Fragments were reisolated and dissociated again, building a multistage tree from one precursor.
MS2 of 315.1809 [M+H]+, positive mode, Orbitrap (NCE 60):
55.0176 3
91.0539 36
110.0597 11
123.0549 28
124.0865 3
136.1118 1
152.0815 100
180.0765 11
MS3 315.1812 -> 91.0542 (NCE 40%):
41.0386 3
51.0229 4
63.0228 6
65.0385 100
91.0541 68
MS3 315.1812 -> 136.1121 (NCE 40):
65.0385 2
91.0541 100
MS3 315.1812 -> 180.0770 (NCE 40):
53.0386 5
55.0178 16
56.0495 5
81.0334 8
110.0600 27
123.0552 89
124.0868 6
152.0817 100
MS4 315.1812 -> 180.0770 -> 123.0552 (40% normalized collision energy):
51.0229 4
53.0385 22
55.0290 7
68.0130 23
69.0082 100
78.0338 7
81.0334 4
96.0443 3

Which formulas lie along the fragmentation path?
C17H23N4O2+ -(C10H16N4O2)-> C7H7+
C17H23N4O2+ -(C8H9N3O2)-> C9H14N+
C17H23N4O2+ -(C9H13N)-> C8H10N3O2+ -(C2H3NO)-> C6H7N2O+
- Deduce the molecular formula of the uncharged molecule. C17H22N4O2
- Tentative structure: c1cccc(CN(CC)C(=O)Cn2c(N)nc(CC)cc2=O)c1
